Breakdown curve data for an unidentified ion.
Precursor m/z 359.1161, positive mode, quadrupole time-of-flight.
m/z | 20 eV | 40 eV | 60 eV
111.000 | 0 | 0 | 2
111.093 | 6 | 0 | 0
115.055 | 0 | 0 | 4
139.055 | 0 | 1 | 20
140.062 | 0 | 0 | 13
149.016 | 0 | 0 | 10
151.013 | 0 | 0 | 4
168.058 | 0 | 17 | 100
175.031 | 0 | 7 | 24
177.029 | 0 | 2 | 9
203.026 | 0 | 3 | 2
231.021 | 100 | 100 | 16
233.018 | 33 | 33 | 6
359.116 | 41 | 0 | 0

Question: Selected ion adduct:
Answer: [M+H]+
Question: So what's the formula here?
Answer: C19H19ClN2O3
Question: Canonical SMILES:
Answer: NC(=O)CC1CCN(C(=O)c2ccc(Oc3cccc(Cl)c3)cc2)C1
